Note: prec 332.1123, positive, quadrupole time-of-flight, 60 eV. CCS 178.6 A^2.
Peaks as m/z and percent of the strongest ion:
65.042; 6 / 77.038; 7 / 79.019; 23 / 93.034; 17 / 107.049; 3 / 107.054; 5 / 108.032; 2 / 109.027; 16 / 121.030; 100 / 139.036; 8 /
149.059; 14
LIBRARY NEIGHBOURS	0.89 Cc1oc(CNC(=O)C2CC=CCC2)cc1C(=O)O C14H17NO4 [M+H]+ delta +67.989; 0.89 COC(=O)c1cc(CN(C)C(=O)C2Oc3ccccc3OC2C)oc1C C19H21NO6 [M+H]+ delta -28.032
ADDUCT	[M+H]+
FORMULA	C17H17NO6
PRECURSOR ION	C17H18NO6+
FRAGMENTS	121.030 C7H5O2+, 93.034 C6H5O+, 79.019 C5H3O+
SMILES	CC1Oc2ccccc2OC1C(=O)NCc1cc(C(=O)O)c(C)o1
